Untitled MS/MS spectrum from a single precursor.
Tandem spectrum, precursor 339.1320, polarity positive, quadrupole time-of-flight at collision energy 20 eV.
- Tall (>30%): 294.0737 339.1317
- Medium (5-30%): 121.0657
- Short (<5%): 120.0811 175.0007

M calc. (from [M+H]+): 339.1320 - 1.0073 = 338.1247 Da
Elemental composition C17H17F3N2O2 (+1.5 ppm, RDBE 9), picked from 71 formulas within 10 ppm.
Fragment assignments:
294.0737 C15H11F3NO2+, loss of dimethylamine or ethylamine (C2H7N)
175.0007 C7H2F3O2+, loss of C10H16N2
Give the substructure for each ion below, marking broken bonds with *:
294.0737 *CCc1ccc(NC(=O)c2cc(F)c(F)c(O)c2F)cc1
175.0007 *C(=O)c1cc(F)c(F)c(O)c1F
Record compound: N-{4-[2-(dimethylamino)ethyl]phenyl}-2,4,5-trifluoro-3-hydroxybenzamide [C17H17F3N2O2] CN(C)CCc1ccc(NC(=O)c2cc(F)c(F)c(O)c2F)cc1
